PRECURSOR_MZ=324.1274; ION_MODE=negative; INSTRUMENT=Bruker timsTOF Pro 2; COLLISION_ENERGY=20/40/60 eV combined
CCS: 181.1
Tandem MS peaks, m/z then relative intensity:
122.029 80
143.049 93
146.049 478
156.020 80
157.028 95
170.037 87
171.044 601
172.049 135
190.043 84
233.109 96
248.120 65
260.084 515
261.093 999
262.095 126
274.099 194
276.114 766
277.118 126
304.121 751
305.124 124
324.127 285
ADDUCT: [M-H]-
PRECURSOR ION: C17H15FN5O-
FORMULA: C17H16FN5O
RDBE: 12
GROUPS: amide; benzene ring; aryl fluoride
SMILES: CCc1ccc(C(=O)Nc2cc(-n3nnnc3C)ccc2F)cc1
NAME: 4-ethyl-N-[2-fluoro-5-(5-methyl-1H-1,2,3,4-tetrazol-1-yl)phenyl]benzamide
